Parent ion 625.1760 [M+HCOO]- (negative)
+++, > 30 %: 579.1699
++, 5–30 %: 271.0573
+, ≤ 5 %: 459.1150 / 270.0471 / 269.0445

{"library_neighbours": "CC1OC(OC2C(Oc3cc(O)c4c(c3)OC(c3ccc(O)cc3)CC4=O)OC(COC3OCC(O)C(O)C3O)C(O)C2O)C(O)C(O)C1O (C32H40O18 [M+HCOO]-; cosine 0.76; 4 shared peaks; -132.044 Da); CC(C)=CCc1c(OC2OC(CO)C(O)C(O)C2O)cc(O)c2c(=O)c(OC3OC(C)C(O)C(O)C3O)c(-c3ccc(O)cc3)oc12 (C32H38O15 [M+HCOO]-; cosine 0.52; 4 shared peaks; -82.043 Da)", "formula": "C27H32O14", "fragments": "579.1699 C27H31O14-; 459.1150 C19H23O13-; 269.0445 C15H9O5-", "neutral_losses": "CH2O2 (formic acid from the adduct) to 579.1699", "class": "Flavonoid glycosides", "np_class": "Shikimates and Phenylpropanoids; Flavonoids", "smiles": "CC1OC(OCC2OC(Oc3cc(O)c4c(c3)OC(c3ccc(O)cc3)CC4=O)C(O)C(O)C2O)C(O)C(O)C1O", "name": "Naringenin-7-O-rutinoside", "main_genus": "Citrus", "instrument": "Orbitrap ID-X", "collision_energy": "NCE 20%"}
